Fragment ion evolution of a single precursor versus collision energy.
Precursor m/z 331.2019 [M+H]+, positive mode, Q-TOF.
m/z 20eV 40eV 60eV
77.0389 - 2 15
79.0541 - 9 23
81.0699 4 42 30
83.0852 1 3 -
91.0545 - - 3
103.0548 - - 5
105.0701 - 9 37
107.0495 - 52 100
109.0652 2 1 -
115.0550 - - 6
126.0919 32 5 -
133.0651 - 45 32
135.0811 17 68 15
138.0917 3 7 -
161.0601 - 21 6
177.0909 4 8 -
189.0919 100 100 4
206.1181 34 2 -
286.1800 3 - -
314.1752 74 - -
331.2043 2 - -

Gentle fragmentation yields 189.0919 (C12H13O2+) as the main ion, while stronger fragmentation makes 107.0495 (C7H7O+) the main ion.
fragments: 314.1752 C19H24NO3+; 206.1181 C12H16NO2+; 189.0919 C12H13O2+; 161.0601 C10H9O2+; 135.0811 C9H11O+; 133.0651 C9H9O+; 126.0919 C7H12NO+; 107.0495 C7H7O+
formula: C19H26N2O3
smiles: CCOc1ccc(CC(CNC(=O)C2CC=CCC2)C(N)=O)cc1
